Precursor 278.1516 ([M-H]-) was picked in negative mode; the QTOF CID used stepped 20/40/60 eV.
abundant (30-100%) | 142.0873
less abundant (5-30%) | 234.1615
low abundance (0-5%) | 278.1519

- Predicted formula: C14H21N3O3
- In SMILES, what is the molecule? Cc1n[nH]c(C)c1CC(=O)N1CCCCC1CC(=O)O
